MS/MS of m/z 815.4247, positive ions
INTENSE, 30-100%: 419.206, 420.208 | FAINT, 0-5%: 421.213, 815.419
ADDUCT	[2M+Na]+
FORMULA	C22H28N4O3
INSTRUMENT	Bruker timsTOF Pro 2
COLLISION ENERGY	20 eV
CCS	281.4
